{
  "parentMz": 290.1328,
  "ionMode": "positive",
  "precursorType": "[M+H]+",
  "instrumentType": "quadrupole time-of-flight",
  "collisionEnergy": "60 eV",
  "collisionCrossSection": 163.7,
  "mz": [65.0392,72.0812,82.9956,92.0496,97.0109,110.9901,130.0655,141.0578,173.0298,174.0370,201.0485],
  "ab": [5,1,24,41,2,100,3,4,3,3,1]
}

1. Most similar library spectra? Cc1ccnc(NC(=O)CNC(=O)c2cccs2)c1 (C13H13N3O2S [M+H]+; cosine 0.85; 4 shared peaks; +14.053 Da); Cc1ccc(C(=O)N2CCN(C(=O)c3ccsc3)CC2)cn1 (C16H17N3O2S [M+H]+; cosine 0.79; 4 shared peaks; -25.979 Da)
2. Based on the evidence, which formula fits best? C15H19N3OS
3. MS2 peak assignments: 110.9901 C5H3OS+; 92.0496 C6H6N+; 82.9956 C4H3S+
4. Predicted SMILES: CN(C)CCN(Cc1ccccn1)C(=O)c1ccsc1
